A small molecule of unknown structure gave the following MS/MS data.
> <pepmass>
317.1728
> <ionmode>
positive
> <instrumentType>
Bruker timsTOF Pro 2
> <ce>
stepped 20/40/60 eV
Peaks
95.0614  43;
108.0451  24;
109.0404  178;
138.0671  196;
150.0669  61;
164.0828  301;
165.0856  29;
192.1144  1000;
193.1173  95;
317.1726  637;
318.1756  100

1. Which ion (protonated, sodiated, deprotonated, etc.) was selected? [M+H]+
2. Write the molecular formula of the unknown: C15H20N6O2
3. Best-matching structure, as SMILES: COc1ccnc(NC2CCCN(c3nccn(C)c3=O)C2)n1
